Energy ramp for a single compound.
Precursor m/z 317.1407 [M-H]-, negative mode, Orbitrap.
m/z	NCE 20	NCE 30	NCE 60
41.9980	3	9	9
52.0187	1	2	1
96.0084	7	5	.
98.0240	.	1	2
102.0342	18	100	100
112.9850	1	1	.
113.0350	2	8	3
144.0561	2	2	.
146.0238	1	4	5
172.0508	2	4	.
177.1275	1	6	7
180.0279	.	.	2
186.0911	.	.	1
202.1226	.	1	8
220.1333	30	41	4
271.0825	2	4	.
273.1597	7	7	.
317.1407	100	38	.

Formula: C19H18N4O
Smiles: CC(C)n1cnc2cc(CNC(=O)c3ccc(C#N)cc3)ccc21
Name: 4-CYANO-N-{[1-(PROPAN-2-YL)-1H-1,3-BENZODIAZOL-5-YL]METHYL}BENZAMIDE
